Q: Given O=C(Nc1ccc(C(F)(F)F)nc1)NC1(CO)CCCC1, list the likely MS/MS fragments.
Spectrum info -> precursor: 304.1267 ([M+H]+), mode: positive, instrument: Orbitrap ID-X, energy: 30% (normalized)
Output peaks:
**+++ (30-100%)** 163.048 189.027
**++ (5-30%)** 116.107 143.042
**+ (0-5%)** 81.070 187.032 206.054
